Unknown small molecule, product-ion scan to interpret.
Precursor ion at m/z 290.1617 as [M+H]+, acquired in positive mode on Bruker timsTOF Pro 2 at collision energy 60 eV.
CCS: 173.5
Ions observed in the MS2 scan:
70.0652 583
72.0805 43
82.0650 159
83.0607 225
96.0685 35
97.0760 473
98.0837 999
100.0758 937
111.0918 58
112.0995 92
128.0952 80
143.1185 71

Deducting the [M+H]+ adduct from the precursor gives 290.1617 - 1.0073 = 289.1544 Da.
We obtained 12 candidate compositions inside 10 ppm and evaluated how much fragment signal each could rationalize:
C14H19N5O2 +1.9 ppm, 100%
C11H20FN5O3 -2.1 ppm, 100%
C12H24N3O3P -3.8 ppm, 100%
C13H24ClN3O2 -4.4 ppm, 100%
C11H23N5O2S -9.8 ppm, 100%
Coverage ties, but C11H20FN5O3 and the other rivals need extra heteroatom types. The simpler C14H19N5O2 is right (+1.9 ppm; RDBE 8).
Observed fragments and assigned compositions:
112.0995 C6H12N2+, loss of C8H8N3O2
100.0758 C5H10NO+, loss of C9H10N4O
98.0837 C5H10N2+, loss of C9H10N3O2
97.0760 C5H9N2+, loss of C9H11N3O2
83.0607 C4H7N2+, loss of C10H13N3O2
82.0650 C5H8N+, loss of C9H12N4O2
70.0652 C4H8N+, loss of C10H12N4O2
Q: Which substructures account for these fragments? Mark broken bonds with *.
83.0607 *N1CCN(*)CC1
These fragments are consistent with 2-(4-{[3-(pyridin-3-yl)-1,2,4-oxadiazol-5-yl]methyl}piperazin-1-yl)ethan-1-ol, C14H19N5O2 (o1nc(-c2cccnc2)nc1CN1CCN(CCO)CC1).
